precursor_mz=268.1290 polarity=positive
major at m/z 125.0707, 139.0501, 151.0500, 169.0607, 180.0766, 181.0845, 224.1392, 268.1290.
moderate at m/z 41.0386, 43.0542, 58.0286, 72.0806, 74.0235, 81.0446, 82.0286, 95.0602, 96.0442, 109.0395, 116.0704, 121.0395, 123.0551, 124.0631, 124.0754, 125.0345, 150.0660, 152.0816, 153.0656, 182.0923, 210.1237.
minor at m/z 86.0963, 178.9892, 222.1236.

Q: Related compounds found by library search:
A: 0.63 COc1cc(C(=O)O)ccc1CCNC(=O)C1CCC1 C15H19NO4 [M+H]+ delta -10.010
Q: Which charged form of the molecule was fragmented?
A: [M+H]+
Q: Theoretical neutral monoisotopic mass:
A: 267.1219
Q: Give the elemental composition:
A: C12H17N3O4
Q: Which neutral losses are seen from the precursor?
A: CO2 (carbon dioxide) to 224.1392
Q: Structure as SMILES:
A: CCCN(CC(=O)O)C(=O)c1cnc2n1CCOC2
Q: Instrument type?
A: Orbitrap ID-X
Q: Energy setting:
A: 45% (normalized)
